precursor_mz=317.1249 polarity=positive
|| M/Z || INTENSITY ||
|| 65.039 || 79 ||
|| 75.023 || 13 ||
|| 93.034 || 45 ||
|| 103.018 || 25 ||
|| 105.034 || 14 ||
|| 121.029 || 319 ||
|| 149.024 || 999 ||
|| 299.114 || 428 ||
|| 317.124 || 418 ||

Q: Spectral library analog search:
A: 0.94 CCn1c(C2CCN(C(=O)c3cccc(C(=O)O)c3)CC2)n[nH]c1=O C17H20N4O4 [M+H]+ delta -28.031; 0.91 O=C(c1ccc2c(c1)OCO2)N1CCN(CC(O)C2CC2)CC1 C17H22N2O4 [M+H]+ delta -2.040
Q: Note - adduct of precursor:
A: [M+H]+
Q: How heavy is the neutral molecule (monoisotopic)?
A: 316.1172
Q: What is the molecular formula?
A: C15H16N4O4
Q: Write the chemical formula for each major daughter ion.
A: 299.114 C15H15N4O3+, 149.024 C8H5O3+, 121.029 C7H5O2+
Q: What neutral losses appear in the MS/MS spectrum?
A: H2O (water) to 299.114
Q: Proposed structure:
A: O=C(O)c1ccc(C(=O)N2CCCC(c3nc(=O)[nH][nH]3)C2)cc1
Q: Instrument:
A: Bruker timsTOF Pro 2
Q: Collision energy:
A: 20/40/60 eV combined
Q: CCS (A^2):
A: 176.3
